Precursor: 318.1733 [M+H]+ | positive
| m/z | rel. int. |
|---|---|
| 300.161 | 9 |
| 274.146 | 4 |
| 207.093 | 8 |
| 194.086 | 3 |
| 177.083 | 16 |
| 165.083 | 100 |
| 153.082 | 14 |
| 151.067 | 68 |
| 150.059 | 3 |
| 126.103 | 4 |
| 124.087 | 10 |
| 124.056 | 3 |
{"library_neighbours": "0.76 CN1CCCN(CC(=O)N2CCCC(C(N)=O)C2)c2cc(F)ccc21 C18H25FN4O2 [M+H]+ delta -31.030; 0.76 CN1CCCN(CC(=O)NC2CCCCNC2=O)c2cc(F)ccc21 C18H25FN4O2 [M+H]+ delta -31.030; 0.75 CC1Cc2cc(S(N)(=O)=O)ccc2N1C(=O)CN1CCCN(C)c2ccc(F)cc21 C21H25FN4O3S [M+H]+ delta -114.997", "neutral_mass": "317.1652", "formula": "C16H20FN5O", "fragments": "177.083 C10H10FN2+; 165.083 C9H10FN2+; 151.067 C8H8FN2+", "rdbe": "9", "groups": "lactam, aniline nitrogen, benzene ring, aryl fluoride", "smiles": "CC(C)c1nc(CN2CCC(=O)N(C)c3cc(F)ccc32)n[nH]1", "instrument": "Bruker timsTOF Pro 2", "collision_energy": "40 eV", "ccs": "170.2"}
